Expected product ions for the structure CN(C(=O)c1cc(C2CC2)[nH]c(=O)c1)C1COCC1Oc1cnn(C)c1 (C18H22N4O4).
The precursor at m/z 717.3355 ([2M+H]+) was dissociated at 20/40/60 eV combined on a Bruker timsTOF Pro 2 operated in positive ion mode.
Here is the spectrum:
162.055 9
167.082 2
245.129 4
359.172 100
Ion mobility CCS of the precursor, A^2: 262.6
